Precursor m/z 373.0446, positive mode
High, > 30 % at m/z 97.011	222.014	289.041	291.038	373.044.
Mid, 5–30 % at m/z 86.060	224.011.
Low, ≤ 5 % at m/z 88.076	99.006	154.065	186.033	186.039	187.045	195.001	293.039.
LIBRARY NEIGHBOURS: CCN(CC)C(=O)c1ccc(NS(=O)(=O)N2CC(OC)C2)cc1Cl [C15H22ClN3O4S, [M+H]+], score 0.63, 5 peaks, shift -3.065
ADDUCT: [M+H]+
CANDIDATE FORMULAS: C14H9N6O5P (+0.3 ppm), C15H17ClN2O3S2 (+1.1 ppm), C14H19Cl2FO4S (+2.2 ppm), C11H17Cl2F3O6 (+5.1 ppm); 206 CHNOPSFCl formulas within 10 ppm
FORMULA: C15H17ClN2O3S2
GROUPS: aniline nitrogen, sulfonamide, benzene ring, morpholine, thiophene, aryl chloride
SMILES: O=S(=O)(c1cc(NCc2cccs2)ccc1Cl)N1CCOCC1
INSTRUMENT: Bruker timsTOF Pro 2
COLLISION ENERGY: 20 eV
CCS: 176.6
